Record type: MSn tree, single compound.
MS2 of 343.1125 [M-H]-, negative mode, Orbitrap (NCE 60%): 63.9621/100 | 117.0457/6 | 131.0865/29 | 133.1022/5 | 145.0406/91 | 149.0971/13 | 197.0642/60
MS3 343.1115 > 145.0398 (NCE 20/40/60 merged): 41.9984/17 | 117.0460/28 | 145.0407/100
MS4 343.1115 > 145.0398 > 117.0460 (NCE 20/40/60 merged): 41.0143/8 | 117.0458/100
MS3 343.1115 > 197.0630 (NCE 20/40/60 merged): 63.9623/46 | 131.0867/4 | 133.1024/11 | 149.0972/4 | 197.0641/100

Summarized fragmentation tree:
C18H19N2O3S- -(C10H14O2S)-> C8H5N2O- -(CO)-> C7H5N2-
C18H19N2O3S- -(C8H6N2O)-> C10H13O2S-
- Which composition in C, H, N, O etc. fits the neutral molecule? C18H20N2O3S
- Exam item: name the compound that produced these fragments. 4-[(4-sec-butylphenyl)sulfonyl]-3,4-dihydro-2(1H)-quinoxalinone
- In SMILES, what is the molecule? CCC(C)c1ccc(S(=O)(=O)N2CC(=O)Nc3ccccc32)cc1
